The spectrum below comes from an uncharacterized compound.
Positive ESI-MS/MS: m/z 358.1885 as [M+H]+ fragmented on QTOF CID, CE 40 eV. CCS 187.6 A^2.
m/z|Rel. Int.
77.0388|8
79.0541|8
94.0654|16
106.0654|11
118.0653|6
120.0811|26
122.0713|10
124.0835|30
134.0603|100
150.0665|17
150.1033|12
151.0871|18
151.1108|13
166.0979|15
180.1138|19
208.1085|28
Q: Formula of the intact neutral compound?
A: C18H23N5O3
Q: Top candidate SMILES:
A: COCCn1nnc2c1CC(c1nc(-c3occc3C(C)C)no1)CC2
